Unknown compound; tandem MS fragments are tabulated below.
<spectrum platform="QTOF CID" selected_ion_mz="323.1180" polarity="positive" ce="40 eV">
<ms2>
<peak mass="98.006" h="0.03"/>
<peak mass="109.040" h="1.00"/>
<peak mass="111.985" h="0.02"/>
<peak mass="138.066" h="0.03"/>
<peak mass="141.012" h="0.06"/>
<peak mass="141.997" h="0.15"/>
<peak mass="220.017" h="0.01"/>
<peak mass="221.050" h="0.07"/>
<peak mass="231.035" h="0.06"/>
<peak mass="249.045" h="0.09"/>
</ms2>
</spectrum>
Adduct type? [M+H]+. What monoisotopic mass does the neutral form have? 322.1100. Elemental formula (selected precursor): C14H19N4O3S+. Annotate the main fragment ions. 249.045 C10H9N4O2S+; 231.035 C10H7N4OS+; 221.050 C9H9N4OS+; 141.997 C5H4NO2S+; 109.040 C5H5N2O+. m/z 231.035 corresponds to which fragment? C10H7N4OS+. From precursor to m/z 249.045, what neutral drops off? C4H10O. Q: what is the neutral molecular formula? C14H18N4O3S. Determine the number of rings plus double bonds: 8. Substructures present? carboxylic acid, amide, pyrazole, thiazole. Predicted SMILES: Cc1cc(C(=O)NCc2nc(C(=O)O)cs2)nn1C(C)(C)C.
